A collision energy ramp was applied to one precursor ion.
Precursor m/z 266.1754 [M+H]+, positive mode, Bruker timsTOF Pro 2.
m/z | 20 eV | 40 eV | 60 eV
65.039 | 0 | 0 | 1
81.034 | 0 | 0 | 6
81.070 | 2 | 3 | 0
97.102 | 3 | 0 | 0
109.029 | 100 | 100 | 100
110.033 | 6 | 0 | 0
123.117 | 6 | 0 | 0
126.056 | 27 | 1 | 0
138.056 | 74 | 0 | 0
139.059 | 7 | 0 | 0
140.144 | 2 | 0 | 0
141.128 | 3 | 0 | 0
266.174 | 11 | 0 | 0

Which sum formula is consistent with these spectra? C15H23NO3
Give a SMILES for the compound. Cc1ccoc1C(=O)NCC1CCOC1C(C)(C)C
